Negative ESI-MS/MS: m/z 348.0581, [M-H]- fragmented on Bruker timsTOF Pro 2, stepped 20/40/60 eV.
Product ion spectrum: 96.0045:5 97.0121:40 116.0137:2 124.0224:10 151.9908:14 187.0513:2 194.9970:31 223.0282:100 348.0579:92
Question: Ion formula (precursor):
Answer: C16H15ClN3O2S-
Question: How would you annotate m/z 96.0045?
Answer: C5H4S-
Question: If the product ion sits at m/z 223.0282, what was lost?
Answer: C6H7NS
Question: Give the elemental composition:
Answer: C16H16ClN3O2S
Question: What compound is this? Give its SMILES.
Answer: CCNC(=O)c1ccc(Cl)cc1NC(=O)c1scnc1C1CC1
